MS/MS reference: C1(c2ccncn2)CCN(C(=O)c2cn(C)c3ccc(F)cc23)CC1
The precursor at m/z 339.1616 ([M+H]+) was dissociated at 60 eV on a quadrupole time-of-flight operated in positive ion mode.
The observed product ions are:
75.024	4
101.039	33
121.045	15
128.050	21
129.048	5
146.041	15
148.056	88
176.051	100
